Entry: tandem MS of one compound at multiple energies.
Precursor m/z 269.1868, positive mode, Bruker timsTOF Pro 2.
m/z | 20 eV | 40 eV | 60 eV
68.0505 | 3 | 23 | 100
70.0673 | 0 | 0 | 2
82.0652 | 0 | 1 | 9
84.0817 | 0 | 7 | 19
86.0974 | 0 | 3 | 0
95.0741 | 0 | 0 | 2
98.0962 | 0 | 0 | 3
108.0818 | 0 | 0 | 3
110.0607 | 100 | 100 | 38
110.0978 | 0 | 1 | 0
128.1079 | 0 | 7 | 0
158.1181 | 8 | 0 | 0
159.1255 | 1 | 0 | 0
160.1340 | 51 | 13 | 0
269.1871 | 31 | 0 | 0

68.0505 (C4H6N+) becomes the base peak at high energy, while 110.0607 (C6H8NO+) holds that role at low energy.
Question: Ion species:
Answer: [M+H]+
Question: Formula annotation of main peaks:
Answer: 160.1340 C8H18NO2+; 110.0607 C6H8NO+; 84.0817 C5H10N+; 68.0505 C4H6N+
Question: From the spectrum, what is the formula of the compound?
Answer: C14H24N2O3
Question: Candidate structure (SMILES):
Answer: COCC1CN(Cc2c(C)noc2C)CC(C)(C)O1
